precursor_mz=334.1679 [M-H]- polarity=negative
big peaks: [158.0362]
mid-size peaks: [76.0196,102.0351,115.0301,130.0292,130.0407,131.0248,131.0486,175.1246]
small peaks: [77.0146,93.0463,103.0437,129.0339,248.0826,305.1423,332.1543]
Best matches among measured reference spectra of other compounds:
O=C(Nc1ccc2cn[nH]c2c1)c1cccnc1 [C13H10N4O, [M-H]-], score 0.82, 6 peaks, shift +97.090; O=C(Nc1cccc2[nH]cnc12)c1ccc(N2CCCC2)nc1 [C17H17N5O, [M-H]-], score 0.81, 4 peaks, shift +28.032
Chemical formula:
C19H21N5O
What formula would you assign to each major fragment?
175.1246 C11H15N2-, 158.0362 C8H4N3O-, 131.0248 C7H3N2O-, 130.0407 C7H4N3-, 115.0301 C7H3N2-
Functional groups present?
amide, benzene ring, pyridine, piperidine, pyrazole
Resolved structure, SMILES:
CC1CCN(c2ccc(C(=O)Nc3ccc4[nH]ncc4c3)cn2)CC1
Instrument:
Bruker timsTOF Pro 2
Energy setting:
60 eV
Collision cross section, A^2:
194.4
